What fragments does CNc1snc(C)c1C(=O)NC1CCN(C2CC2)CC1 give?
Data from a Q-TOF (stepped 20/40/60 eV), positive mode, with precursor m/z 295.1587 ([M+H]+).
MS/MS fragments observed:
strong, > 30 %: [295.1595 [C14H23N4OS+], 155.0280 [C6H7N2OS+], 141.1392 [C8H17N2+]]
medium, 5–30 %: [157.0246, 124.1125 [C8H14N+], 114.0013, 86.0063, 82.0292 [C4H4NO+]]
weak, ≤ 5 %: [167.1179 [C9H15N2O+], 129.0484 [C5H9N2S+], 84.9746, 74.0063, 70.9825, 70.0656 [C4H8N+]]
Collision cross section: 169.1
